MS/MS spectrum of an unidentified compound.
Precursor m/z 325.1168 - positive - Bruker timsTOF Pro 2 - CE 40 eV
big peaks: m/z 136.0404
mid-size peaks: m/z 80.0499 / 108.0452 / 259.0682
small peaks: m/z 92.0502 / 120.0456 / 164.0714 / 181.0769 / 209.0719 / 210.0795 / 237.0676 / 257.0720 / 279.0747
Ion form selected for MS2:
[M+H]+
Q: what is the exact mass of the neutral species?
324.1086
Which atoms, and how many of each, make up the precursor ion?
C16H16F3N2O2+
Product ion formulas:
279.0747 C14H10F3N2O+, 259.0682 C14H9F2N2O+, 164.0714 C9H10NO2+, 136.0404 C7H6NO2+, 80.0499 C5H6N+
What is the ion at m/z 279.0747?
C14H10F3N2O+
Detected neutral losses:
C2H6O (ethanol) to 279.0747
Which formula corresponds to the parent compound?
C16H15F3N2O2
Degree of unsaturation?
9
List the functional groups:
amide, benzene ring, pyridine, trifluoromethyl
2D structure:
CCOc1nc(C)ccc1C(=O)Nc1ccccc1C(F)(F)F
Assigned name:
2-ethoxy-6-methyl-N-[2-(trifluoromethyl)phenyl]pyridine-3-carboxamide
